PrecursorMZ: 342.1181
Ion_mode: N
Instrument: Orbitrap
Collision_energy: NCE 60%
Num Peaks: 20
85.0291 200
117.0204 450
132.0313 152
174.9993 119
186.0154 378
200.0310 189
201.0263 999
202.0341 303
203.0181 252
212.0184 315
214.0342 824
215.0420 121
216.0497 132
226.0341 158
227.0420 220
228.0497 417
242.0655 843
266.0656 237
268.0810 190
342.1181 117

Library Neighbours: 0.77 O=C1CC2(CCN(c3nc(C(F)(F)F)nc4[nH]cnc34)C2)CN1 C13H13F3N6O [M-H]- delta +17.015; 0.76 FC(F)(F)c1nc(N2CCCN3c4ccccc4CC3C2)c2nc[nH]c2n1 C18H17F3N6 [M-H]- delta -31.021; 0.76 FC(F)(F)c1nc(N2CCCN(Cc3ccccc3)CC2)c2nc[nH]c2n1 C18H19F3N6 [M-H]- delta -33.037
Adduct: [M-H]-
Formula: C14H16F3N5O2
Fragments: 266.0656 C11H7F3N5-; 242.0655 C9H7F3N5-; 228.0497 C8H5F3N5-; 214.0342 C7H3F3N5-; 212.0184 C7HF3N5-; 202.0341 C6H3F3N5-; 117.0204 C5HN4-; 85.0291 C4H5O2-
Groups: morpholine, imidazole, pyrimidine, trifluoromethyl
Smiles: FC(F)(F)c1nc(N2CCOC3(CCCOC3)C2)c2[nH]cnc2n1
